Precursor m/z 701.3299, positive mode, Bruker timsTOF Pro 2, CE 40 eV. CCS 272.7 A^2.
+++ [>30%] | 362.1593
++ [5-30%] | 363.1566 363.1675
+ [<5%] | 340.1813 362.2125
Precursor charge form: [2M+Na]+. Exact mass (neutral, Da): 339.1695. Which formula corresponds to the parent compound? C18H21N5O2. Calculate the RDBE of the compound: 11.
